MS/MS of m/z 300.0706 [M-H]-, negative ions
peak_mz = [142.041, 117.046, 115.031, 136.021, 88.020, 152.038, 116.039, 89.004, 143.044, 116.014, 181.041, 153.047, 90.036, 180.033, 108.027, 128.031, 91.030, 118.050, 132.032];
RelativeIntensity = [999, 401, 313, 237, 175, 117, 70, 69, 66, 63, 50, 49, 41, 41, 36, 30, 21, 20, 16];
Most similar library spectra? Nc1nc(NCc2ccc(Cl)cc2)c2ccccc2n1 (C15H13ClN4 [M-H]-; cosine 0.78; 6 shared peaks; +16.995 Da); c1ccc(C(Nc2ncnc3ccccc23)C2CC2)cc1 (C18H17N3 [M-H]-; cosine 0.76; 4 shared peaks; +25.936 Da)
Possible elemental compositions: C14H9F2N5O (+1.2 ppm), C12H14F2N3O2P (-4.3 ppm), C11H16ClN5OS (+4.9 ppm); 44 CHNOPSFCl formulas within 10 ppm
Provide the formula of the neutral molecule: C14H9F2N5O
Assign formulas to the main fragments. 136.021 C7H3FNO-, 128.031 C6H4F2N-, 116.014 C7H2NO-
Proposed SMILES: O=C(Nc1ccc(F)cc1F)c1ccc(-n2cnnn2)cc1
What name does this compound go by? N-(2,4-difluorophenyl)-4-(1H-1,2,3,4-tetrazol-1-yl)benzamide
Instrument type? Bruker timsTOF Pro 2
Energy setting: 60 eV
Collision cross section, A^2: 165.7
